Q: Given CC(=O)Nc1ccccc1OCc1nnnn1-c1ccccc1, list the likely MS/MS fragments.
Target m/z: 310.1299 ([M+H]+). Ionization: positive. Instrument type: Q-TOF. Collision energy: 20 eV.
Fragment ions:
94.0657, 0.075 / 108.0453, 0.020 /
109.0529, 0.066 / 119.0607, 0.021 /
122.0605, 1.000 / 131.0609, 0.323 /
133.0759, 0.023 / 164.0716, 0.020 /
210.1030, 0.112 / 223.0878, 0.024 /
225.1027, 0.032 / 240.1136, 0.066 /
268.1196, 0.649 / 292.1194, 0.025 /
310.1313, 0.034
Ion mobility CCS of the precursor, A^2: 167.8
